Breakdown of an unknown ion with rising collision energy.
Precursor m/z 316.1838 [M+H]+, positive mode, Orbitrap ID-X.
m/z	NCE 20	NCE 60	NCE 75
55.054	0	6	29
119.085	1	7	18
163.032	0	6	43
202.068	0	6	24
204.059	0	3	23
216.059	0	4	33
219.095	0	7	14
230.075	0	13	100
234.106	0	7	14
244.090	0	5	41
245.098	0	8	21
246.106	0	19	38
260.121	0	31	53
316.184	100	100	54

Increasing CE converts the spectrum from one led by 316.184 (C18H26N3S+) to one led by 230.075 (C12H12N3S+).
Q: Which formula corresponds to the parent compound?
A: C18H25N3S
Q: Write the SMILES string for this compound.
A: CCC1CCc2c(sc3ncnc(N4CCC(C)CC4)c23)C1
Q: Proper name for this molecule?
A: 7-ethyl-4-(4-methylpiperidin-1-yl)-5,6,7,8-tetrahydro[1]benzothieno[2,3-d]pyrimidine
